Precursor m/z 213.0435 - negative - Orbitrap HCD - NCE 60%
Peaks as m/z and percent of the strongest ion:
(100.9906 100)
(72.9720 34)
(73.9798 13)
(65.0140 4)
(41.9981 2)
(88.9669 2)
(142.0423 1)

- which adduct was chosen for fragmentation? [M-H]-
- Neutral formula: C9H11ClN2O2
- Structure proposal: O=C(O)c1c(Cl)cnn1C1CCCC1
